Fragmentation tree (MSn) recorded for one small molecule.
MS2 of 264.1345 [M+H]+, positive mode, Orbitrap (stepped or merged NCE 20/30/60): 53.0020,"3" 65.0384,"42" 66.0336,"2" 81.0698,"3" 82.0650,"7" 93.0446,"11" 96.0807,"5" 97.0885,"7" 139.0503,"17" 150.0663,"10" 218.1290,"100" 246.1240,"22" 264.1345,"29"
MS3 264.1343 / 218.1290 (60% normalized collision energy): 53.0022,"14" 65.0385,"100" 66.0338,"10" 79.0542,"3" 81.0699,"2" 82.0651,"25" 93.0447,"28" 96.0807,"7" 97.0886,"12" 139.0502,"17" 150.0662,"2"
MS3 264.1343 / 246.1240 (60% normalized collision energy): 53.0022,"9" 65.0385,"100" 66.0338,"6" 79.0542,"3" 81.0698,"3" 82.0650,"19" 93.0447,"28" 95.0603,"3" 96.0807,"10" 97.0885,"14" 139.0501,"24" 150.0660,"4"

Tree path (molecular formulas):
C13H18N3O3+, minus CH2O2 gives C12H16N3O+
C13H18N3O3+, minus H2O gives C13H16N3O2+
Elemental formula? C13H17N3O3. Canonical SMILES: Cc1ccc(C(=O)N2CCCC(C)(C(=O)O)C2)nn1.
